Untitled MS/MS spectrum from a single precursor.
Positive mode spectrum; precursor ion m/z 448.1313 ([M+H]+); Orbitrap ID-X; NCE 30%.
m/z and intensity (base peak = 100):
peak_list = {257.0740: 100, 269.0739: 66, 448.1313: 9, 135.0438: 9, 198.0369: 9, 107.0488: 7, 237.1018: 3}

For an [M+H]+ ion, the uncharged species has mass 448.1313 - 1.0073 = 447.1240 Da.
Accurate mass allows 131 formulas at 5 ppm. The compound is C24H21N3O4S (-2.8 ppm, 16 rings plus double bonds).
Annotated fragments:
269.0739 C15H13N2OS+, loss of C9H9NO3
257.0740 C14H13N2OS+, loss of C10H9NO3
198.0369 C12H8NS+, loss of C12H14N2O4
135.0438 C8H7O2+, loss of C16H15N3O2S
107.0488 C7H7O+, loss of C17H15N3O3S
The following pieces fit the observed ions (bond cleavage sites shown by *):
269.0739 *Cc1ccc2c(c1)Sc1ncccc1C(=O)N2CC
257.0740 *c1ccc2c(c1)Sc1ncccc1C(=O)N2CC
135.0438 *C1COc2ccccc2O1
107.0488 *COc1ccccc1*
Note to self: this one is CCN1C(=O)c2cccnc2Sc2cc(CNC(=O)C3COc4ccccc4O3)ccc21, C24H21N3O4S.
